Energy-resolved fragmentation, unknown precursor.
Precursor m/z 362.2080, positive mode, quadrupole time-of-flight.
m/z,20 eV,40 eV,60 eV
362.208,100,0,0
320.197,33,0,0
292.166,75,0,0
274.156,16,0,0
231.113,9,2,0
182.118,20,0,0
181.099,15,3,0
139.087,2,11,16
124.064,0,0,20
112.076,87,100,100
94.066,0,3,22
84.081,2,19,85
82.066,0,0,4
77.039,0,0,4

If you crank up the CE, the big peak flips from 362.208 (C19H28N3O4+) to 112.076 (C6H10NO+).
{"adduct": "[M+H]+", "formula": "C19H27N3O4", "smiles": "COc1ccc(NC(=O)C2CCN(C(=O)C(C)C)CC2)cc1NC(C)=O"}
